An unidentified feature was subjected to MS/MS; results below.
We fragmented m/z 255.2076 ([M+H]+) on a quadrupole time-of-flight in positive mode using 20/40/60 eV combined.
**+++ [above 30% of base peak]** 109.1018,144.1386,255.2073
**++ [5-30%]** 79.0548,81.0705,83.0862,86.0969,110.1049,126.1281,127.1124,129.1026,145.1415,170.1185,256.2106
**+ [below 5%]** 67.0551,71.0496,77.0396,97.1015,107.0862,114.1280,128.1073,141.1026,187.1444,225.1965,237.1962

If [M+H]+ is correct, the neutral compound is 255.2076 - 1.0073 = 254.2003 Da.
At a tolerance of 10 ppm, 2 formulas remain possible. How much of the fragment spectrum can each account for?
C14H26N2O2 +3.5 ppm, 78%
C7H23FN8O +9.6 ppm, 6%
Peak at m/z 109.1018: consistent with C8H13+ from C14H26N2O2, impossible for C7H23FN8O.
Going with C14H26N2O2 here - most fragments fit it, +3.5 ppm off, RDBE 3.
Subformula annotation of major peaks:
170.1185 C9H16NO2+, loss of C5H11N
144.1386 C8H18NO+, loss of C6H9NO
127.1124 C8H15O+, loss of C6H12N2O
109.1018 C8H13+, loss of C6H14N2O2
86.0969 C5H12N+, loss of C9H15NO2
Fragment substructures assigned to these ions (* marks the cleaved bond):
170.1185 *C(=O)NCC1CCOC1C(C)C
144.1386 *NCC1CCOC1C(C)C
127.1124 *CC1CCOC1C(C)C
86.0969 *NCC1CC1C
The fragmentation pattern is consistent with CC(C)C1OCCC1CNC(=O)NCC1CC1C, formula C14H26N2O2.
